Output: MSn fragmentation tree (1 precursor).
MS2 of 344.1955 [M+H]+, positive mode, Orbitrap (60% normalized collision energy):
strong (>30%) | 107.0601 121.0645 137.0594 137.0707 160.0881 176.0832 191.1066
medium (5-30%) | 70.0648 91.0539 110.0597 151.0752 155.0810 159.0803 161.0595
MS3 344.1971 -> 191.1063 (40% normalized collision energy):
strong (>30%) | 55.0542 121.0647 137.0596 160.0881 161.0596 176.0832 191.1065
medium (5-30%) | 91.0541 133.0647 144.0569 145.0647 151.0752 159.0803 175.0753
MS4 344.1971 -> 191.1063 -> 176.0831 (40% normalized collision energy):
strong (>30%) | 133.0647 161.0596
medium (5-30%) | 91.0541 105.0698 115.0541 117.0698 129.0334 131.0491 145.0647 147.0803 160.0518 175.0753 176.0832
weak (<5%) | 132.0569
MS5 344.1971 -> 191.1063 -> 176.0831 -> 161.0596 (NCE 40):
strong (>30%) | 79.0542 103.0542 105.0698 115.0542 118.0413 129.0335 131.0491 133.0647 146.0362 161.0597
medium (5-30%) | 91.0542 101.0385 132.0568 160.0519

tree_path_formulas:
C19H26N3O3+ -(C7H11N3O)-> C12H15O2+ -(CH3)-> C11H12O2+ -(CH3)-> C10H9O2+
1. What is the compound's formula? C19H25N3O3
2. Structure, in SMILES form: COc1ccc(C2CCCN2Cc2n[nH]c3c2COCC3)c(OC)c1
